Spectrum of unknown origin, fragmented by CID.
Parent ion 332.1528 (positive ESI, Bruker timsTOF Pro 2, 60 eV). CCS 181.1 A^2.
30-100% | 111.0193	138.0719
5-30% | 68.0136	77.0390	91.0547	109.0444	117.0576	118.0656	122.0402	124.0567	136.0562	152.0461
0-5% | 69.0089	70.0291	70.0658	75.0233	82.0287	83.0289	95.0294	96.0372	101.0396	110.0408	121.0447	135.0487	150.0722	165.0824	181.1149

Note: [M+H]+ assumed; M = 332.1528 - 1.0073 = 331.1455 Da.
44 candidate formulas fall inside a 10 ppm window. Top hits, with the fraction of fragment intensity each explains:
C13H19F2N5O3 -0.2 ppm, 100%
C14H23FN3O3P -1.8 ppm, 100%
C15H23ClFN3O2 -2.3 ppm, 100%
C16H18FN5O2 +3.2 ppm, 100%
C13H22FN5O2S -6.9 ppm, 100%
Although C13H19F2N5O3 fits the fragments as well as C16H18FN5O2 does, the formula is C16H18FN5O2 (+3.2 ppm, RDBE 10).
Annotated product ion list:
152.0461 C6H6N3O2+, loss of C10H13FN2
138.0719 C8H9FN+, loss of C8H10N4O2
136.0562 C8H7FN+, loss of C8H12N4O2
124.0567 C7H7FN+, loss of C9H12N4O2
122.0402 C7H5FN+, loss of C9H14N4O2
118.0656 C8H8N+, loss of C8H11FN4O2
109.0444 C7H6F+, loss of C9H13N5O2; fluorobenzyl
Putative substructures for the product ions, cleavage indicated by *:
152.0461 *C(=O)Nc1cc(OC)ncn1
Spectrum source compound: COc1cc(NC(=O)N2CCN(c3ccccc3F)CC2)ncn1, C16H18FN5O2.
